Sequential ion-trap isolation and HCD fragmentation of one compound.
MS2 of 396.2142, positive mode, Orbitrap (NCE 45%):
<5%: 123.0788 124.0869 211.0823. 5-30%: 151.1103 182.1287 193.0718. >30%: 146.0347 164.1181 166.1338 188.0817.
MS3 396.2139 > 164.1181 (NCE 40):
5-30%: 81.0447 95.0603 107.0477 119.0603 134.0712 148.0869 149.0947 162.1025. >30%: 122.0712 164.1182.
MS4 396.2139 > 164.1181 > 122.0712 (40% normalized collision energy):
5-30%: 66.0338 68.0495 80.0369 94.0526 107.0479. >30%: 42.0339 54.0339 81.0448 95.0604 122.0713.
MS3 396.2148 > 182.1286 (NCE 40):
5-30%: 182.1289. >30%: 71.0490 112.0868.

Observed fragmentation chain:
C20H26N7O2+ -(C11H12N4O2)-> C9H14N3+ -(C3H6)-> C6H8N3+
C20H26N7O2+ -(C11H10N4O)-> C9H16N3O+
1. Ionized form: [M+H]+
2. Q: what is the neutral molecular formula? C20H25N7O2
3. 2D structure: Cc1cc(N2CCCC(NC(=O)c3cnc4c(cnn4C(C)C)c3)C2=O)n(C)n1
